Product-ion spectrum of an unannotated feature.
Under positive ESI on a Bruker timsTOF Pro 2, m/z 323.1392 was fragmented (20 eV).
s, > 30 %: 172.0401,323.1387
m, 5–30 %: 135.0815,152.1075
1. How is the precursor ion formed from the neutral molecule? [M+H]+
2. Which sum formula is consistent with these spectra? C19H18N2O3
3. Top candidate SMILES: c1(CCNC(=O)c2c[nH]c(=O)c3ccccc23)ccc(OC)cc1
